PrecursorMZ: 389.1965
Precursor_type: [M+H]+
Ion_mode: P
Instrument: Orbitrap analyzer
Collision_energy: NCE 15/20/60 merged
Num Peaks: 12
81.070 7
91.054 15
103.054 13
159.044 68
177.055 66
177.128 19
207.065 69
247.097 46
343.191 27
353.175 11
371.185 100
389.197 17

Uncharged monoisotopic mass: 388.1886. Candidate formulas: C20H28ClF3N2 (-0.2 ppm), C14H30ClFN4O5 (+0.9 ppm), C15H25F5N4O2 (-1.4 ppm), C22H28O6 (+1.6 ppm); 46 CHNOPSFCl formulas within 5 ppm. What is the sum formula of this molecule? C22H28O6. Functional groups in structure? carboxylic acid, lactone, phenol, methoxy, benzene ring. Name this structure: Mycophenolic acid IV. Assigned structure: COc1c(C)c2c(c(O)c1CC=C(C)CCC=C(C)CCC(=O)O)C(=O)OC2.
